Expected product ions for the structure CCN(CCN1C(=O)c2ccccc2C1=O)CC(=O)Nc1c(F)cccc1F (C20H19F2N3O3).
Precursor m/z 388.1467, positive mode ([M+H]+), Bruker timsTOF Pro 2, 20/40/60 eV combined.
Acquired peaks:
ProductMz    Relative
129.0340     0.11
130.0292     0.18
133.0290     0.02
147.0445     0.34
174.0555     1.00
231.1133     0.57
388.1476     0.39
Collision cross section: 187.6
